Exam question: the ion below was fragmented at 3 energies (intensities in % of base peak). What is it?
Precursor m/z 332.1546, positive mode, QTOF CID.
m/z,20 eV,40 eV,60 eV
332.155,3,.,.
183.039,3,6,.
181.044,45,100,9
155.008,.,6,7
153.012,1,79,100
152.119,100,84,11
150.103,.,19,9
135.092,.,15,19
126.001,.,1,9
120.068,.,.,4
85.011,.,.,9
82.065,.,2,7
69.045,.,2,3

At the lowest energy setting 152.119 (C8H14N3+) is the base peak; at the highest, 153.012 (C6H5N2OS+) is.
Ion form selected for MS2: [M+H]+
Base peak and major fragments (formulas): 181.044 C8H9N2OS+; 153.012 C6H5N2OS+; 152.119 C8H14N3+; 150.103 C8H12N3+; 135.092 C8H11N2+
Formula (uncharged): C16H21N5OS
Enter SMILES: O=C(Nc1nc(C2CCC2)cs1)N1CCC(c2ncc[nH]2)CC1
